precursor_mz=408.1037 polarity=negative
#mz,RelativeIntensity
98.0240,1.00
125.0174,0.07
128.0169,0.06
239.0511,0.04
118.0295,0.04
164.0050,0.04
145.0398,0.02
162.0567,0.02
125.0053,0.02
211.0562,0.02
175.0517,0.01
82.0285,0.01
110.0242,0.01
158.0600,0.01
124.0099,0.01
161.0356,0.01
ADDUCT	[M+HCOO]-
FORMULA	C17H18FN3O3S
SMILES	COCc1nc(CNC(=O)C2CC(=O)N(c3ccccc3F)C2)cs1
INSTRUMENT	Bruker timsTOF Pro 2
COLLISION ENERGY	60 eV
CCS	201.2
